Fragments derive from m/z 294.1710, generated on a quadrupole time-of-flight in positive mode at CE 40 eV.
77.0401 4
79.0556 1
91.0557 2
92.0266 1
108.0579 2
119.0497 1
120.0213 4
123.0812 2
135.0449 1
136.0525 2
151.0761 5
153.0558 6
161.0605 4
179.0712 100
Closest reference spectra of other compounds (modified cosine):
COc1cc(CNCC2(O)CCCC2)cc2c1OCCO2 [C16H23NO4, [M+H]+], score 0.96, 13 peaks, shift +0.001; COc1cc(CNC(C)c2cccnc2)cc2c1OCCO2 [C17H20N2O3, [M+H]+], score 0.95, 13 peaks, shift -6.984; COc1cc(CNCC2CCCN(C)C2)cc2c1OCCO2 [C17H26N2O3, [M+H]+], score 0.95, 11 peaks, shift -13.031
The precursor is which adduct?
[M+H]+
If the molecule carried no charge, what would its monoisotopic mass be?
293.1627
Molecular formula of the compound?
C16H23NO4
Main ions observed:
179.0712 C10H11O3+, 153.0558 C8H9O3+, 151.0761 C9H11O2+
Which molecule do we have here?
2-{[(8-methoxy-2,3-dihydro-1,4-benzodioxin-6-yl)methyl]amino}cyclohexan-1-ol
What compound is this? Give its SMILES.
COc1cc(CNC2CCCCC2O)cc2c1OCCO2
